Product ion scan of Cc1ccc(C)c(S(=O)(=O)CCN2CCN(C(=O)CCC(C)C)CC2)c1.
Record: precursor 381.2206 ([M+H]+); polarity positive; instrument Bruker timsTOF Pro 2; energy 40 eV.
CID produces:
strong (>30%): 283.149 [C14H23N2O2S+]
medium (5-30%): 81.071 [C6H9+] 99.092 [C5H11N2+] 113.108 [C6H13N2+] 168.139 [C10H18NO+] 240.106 [C12H18NO2S+] 338.180 [C18H28NO3S+]
weak (<5%): 84.068 [C4H8N2+]
